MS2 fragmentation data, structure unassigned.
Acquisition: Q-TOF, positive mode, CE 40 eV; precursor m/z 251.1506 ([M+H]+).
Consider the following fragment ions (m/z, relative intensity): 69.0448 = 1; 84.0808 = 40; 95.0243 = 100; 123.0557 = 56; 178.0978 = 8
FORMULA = C12H18N4O2
NAME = 1-(1-ethyl-1H-pyrazole-5-carbonyl)piperidine-2-carboxamide
SMILES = CCn1nccc1C(=O)N1CCCCC1C(N)=O
